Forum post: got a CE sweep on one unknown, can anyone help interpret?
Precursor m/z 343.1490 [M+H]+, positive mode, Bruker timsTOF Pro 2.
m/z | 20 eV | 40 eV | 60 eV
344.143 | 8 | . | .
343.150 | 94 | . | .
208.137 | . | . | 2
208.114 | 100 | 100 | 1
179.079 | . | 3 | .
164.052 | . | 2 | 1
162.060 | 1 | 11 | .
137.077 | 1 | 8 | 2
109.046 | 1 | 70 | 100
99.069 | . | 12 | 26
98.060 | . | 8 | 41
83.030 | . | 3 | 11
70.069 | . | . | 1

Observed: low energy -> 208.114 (C12H15FNO+) base peak; high energy -> 109.046 (C7H6F+) base peak.
Q: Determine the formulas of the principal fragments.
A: 208.114 C12H15FNO+, 162.060 C6H12NO2S+, 109.046 C7H6F+, 99.069 C5H9NO+, 98.060 C5H8NO+
Q: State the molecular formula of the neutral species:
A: C16H23FN2O3S
Q: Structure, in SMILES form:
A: c1(CC(C)C(=O)NCCN2CCS(=O)(=O)CC2)ccccc1F
Q: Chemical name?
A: N-[2-(1,1-dioxo-1lambda6-thiomorpholin-4-yl)ethyl]-3-(2-fluorophenyl)-2-methylpropanamide
